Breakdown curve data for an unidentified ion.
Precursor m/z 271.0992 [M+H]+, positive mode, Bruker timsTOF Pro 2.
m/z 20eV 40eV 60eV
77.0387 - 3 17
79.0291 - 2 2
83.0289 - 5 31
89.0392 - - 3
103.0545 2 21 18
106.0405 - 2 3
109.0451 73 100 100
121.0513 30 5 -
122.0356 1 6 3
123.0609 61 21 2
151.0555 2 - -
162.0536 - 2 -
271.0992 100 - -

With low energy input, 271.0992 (C14H12FN4O+) is the prominent product ion; with high energy input, 109.0451 (C7H6F+) is.
1. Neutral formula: C14H11FN4O
2. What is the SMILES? Fc1ccc(CCc2nc(-c3cnccn3)no2)cc1
